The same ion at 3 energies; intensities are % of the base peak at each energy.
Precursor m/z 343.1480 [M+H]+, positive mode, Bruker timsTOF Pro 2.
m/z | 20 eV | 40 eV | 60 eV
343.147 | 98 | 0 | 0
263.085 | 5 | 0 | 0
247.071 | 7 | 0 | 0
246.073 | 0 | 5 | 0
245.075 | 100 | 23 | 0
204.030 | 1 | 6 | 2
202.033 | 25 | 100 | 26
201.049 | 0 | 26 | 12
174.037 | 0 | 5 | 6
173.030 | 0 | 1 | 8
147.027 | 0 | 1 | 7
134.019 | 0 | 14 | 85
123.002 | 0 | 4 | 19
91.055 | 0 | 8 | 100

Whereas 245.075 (C13H13N2OS+) is the most intense fragment under gentle conditions, 91.055 (C7H7+) prevails under harsh ones.
Question: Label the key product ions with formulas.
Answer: 245.075 C13H13N2OS+; 202.033 C11H8NOS+; 201.049 C11H9N2S+; 123.002 C5H3N2S+; 91.055 C7H7+
Question: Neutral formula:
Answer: C19H22N2O2S
Question: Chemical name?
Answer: 4-(2-benzyl-1,3-thiazole-4-carbonyl)-octahydro-2H-1,4-benzoxazine
Question: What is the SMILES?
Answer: O=C(c1csc(Cc2ccccc2)n1)N1CCOC2CCCCC21
